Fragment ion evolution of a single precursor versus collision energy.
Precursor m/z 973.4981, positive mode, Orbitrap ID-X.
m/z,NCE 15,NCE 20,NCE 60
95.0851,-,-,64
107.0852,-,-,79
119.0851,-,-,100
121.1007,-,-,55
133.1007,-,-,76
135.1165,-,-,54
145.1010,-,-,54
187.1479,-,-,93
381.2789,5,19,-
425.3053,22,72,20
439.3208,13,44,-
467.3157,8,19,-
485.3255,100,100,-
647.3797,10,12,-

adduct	[M+H]+
formula	C48H76O20
class	Steroids and steroid derivatives
np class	Terpenoids / Triterpenoids / Lupane triterpenoids
smiles	C1(O)C(O)C(C)OC(OC2C(CO)OC(OCC3OC(OC(=O)C45CCC(C(=C)C)C4C4CC(O)C6C7(C)C(CC(=O)O)OC(C)(C)C7CCC6(C)C4(C)CC5)C(O)C(O)C3O)C(O)C2O)C1O
name	Isochiisanoside
main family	Araliaceae
